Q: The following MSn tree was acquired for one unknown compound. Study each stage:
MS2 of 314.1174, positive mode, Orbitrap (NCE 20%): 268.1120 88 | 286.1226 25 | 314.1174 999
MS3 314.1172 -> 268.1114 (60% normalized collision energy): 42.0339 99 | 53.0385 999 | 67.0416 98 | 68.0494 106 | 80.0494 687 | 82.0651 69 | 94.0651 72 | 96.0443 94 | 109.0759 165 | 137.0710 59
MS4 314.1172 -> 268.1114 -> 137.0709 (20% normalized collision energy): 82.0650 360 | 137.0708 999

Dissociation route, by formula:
C13H20N3O4S+ -(CH2O2)-> C12H18N3O2S+
Which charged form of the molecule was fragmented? [M+H]+. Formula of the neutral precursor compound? C13H19N3O4S. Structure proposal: Cn1nc(C2CC2)cc1S(=O)(=O)N1CCCC1(C)C(=O)O.
